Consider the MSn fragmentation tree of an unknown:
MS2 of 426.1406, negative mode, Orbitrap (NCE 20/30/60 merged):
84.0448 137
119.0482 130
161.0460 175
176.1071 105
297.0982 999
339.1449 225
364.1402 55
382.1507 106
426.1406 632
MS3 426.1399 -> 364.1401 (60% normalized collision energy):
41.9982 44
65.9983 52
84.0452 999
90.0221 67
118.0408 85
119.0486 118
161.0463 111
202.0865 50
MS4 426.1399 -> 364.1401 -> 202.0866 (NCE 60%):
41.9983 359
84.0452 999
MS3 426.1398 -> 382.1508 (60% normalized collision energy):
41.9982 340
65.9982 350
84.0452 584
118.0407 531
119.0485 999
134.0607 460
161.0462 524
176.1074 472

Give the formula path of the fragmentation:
C20H20N5O6- -(CH2O3)-> C19H18N5O3- -(C7H6N4O)-> C12H12NO2-
C20H20N5O6- -(CO2)-> C19H20N5O4-
ADDUCT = [M-H]-
FORMULA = C20H21N5O6
CLASS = Carboxylic acids and derivatives / Amino acids, peptides, and analogues
SMILES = Nc1nc(=O)c2c(CCc3ccc(C(=O)NC(CCC(=O)O)C(=O)O)cc3)c[nH]c2[nH]1
